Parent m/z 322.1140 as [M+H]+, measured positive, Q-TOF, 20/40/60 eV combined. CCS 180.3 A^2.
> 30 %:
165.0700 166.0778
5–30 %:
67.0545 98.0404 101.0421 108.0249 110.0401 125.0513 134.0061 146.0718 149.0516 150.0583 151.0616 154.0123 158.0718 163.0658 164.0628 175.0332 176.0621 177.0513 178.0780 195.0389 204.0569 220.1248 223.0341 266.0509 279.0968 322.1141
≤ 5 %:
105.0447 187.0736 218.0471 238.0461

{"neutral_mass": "321.1060", "precursor_ion": "C14H17FN5OS+", "formula": "C14H16FN5OS", "rdbe": "9", "groups": "amide, thioether, benzene ring, aryl fluoride", "smiles": "C=C(C)CSCC(=O)Nc1cc(-n2nnnc2C)ccc1F"}
